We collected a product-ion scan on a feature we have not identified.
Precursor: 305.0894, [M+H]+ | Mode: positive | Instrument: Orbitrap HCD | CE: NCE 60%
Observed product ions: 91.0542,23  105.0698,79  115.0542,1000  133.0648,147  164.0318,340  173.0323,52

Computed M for [M+H]+: 305.0894 - 1.0073 = 304.0821
29 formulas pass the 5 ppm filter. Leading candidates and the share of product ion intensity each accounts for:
C14H8N8O +0.1 ppm, 100%
C10H13FN4O6 +0.7 ppm, 100%
C16H11F3N2O -0.7 ppm, 100%
C11H17N2O6P -1.0 ppm, 100%
NOTE: C16H11F3N2O and C14H8N8O tie on coverage -> reporting C16H11F3N2O (-0.7 ppm, RDBE 11)
Product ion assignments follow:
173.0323 C7H4F3N2+, loss of C9H8O
133.0648 C9H9O+, loss of C7H3F3N2
115.0542 C9H7+, loss of C7H5F3N2O
105.0698 C8H9+, loss of C8H3F3N2O
Q: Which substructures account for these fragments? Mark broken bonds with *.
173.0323 *N=C(*)c1ccc(C(F)(F)F)cn1
133.0648 *OC1Cc2ccccc2C1*
115.0542 *C1Cc2ccccc2C1*
We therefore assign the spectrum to FC(F)(F)c1ccc(C2=NC3c4ccccc4CC3O2)nc1, a compound of formula C16H11F3N2O.
